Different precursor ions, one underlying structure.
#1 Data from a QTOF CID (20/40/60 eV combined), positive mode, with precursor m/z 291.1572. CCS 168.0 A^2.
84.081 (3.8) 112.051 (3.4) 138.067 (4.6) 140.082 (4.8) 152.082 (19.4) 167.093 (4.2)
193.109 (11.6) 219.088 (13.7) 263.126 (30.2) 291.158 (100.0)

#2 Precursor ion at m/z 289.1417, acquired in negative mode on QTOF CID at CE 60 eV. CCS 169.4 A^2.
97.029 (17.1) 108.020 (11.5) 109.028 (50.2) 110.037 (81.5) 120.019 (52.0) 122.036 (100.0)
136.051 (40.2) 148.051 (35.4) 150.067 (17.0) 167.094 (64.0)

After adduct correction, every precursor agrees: 290.1499 from 291.1572 as [M+H]+, 290.1490 from 289.1417 as [M-H]-.
1. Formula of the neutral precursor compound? C13H18N6O2
2. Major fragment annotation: from the [M+H]+ precursor, 263.126 C11H15N6O2+; 167.093 C7H11N4O+; 152.082 C7H10N3O+; 140.082 C6H10N3O+; 138.067 C6H8N3O+
3. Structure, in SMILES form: CCOc1cc(N2CCCC(c3nc(=O)[nH][nH]3)C2)ncn1
4. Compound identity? 5-[1-(6-ethoxypyrimidin-4-yl)piperidin-3-yl]-2,3-dihydro-1H-1,2,4-triazol-3-one
